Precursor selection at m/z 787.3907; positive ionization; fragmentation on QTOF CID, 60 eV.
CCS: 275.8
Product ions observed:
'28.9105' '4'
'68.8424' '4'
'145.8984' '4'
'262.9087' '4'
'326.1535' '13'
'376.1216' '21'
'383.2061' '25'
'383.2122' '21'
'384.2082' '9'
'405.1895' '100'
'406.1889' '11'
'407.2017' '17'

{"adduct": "[2M+Na]+", "formula": "C21H26N4O3", "name": "2-cyclobutyl-N-{3-[2-(4-methylpiperazin-1-yl)-2-oxoethyl]phenyl}-1,3-oxazole-4-carboxamide", "smiles": "N1(C)CCN(C(=O)Cc2cccc(NC(=O)c3coc(C4CCC4)n3)c2)CC1"}
